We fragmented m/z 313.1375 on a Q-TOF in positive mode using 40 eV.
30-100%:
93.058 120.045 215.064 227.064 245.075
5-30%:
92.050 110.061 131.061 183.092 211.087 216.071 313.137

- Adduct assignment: [M+H]+
- Neutral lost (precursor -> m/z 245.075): C5H8
- Composition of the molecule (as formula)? C18H20N2OS
- Hydrogen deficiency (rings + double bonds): 10
- Which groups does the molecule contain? amide, thioether, benzene ring, pyridine
- SMILES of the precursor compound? C1CCC(Sc2ccccc2NC(=O)c2ccc(C)nc2)C1
